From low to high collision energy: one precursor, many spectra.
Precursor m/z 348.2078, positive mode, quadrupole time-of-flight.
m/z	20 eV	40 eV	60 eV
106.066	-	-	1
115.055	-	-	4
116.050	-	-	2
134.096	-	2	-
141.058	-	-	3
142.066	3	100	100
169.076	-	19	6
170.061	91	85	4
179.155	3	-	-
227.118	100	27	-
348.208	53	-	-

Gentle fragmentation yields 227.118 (C14H15N2O+) as the main ion, while stronger fragmentation makes 142.066 (C10H8N+) the main ion.
ADDUCT: [M+H]+
FORMULA: C22H25N3O
NAME: N-{3-[ethyl(phenyl)amino]propyl}-2-(quinolin-8-yl)acetamide
SMILES: CCN(CCCNC(=O)Cc1cccc2cccnc12)c1ccccc1
